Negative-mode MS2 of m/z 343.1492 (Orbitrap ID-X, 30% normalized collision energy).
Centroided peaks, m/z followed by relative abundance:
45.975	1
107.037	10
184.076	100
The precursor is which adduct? [M-H]-
Neutral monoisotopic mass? 344.1558
What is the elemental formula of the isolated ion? C19H23N2O2S-
Fragment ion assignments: 184.076 C12H10NO-; 107.037 C6H5NO-
Suggest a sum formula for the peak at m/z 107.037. C6H5NO-
The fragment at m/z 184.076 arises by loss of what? C7H13NOS
Top-ranked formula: C19H24N2O2S
Unsaturation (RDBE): 9
Please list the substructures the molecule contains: aniline nitrogen, benzene ring
Connectivity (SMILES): CC(C)OCCCNC(=S)Nc1ccc(Oc2ccccc2)cc1
